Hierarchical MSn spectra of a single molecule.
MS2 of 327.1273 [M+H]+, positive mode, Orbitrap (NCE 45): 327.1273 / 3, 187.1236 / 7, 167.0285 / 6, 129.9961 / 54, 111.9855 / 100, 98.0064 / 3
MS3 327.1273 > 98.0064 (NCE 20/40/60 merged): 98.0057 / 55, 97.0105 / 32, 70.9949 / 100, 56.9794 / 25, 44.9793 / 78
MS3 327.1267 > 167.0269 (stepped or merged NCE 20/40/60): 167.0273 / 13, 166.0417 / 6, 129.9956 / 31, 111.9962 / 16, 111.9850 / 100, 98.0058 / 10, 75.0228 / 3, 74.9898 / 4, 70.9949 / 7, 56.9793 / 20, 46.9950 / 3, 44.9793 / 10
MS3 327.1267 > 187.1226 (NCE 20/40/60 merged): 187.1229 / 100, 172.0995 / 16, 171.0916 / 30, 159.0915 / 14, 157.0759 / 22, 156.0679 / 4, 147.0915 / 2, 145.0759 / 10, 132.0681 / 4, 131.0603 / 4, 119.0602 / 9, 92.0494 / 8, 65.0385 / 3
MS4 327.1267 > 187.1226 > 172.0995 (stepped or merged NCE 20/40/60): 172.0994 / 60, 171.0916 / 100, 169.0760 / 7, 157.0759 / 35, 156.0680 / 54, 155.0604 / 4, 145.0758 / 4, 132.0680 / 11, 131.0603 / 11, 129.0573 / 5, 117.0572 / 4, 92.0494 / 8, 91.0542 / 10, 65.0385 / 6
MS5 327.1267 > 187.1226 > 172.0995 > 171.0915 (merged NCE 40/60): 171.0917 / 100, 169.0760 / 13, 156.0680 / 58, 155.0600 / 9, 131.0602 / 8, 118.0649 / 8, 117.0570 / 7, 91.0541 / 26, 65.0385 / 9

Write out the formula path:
C17H19N4OS+ -(C10H12N2)-> C7H7N2OS+
C17H19N4OS+ -(C5H4N2OS)-> C12H15N2+ -(CH3)-> C11H12N2+ -(H)-> C11H11N2+
Which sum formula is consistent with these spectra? C17H18N4OS
Proposed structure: CC(C)c1nc2ccccc2n1C1CN(C(=O)c2cscn2)C1
